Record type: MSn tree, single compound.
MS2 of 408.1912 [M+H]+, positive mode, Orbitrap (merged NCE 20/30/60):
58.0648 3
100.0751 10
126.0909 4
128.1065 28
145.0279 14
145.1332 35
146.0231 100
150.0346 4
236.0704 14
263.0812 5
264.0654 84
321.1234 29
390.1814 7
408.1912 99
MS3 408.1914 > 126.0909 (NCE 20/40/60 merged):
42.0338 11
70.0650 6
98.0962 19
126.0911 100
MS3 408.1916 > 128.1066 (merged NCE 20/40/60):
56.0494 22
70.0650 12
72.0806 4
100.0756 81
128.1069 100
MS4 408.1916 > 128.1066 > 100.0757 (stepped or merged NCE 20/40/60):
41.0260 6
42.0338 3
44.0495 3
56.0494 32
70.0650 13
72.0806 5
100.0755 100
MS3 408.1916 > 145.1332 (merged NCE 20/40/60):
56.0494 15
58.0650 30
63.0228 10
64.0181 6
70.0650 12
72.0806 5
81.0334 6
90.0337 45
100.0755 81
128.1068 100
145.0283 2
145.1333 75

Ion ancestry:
C23H26N3O4+ -(C16H14N2O3)-> C7H12NO+
C23H26N3O4+ -(C16H12N2O3)-> C7H14NO+ -(C2H4)-> C5H10NO+
C23H26N3O4+ -(C16H9NO3)-> C7H17N2O+
1. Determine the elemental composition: C23H25N3O4
2. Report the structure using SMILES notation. O=C(Nc1ccccc1C(=O)NCCCN1CCOCC1)c1cc2ccccc2o1
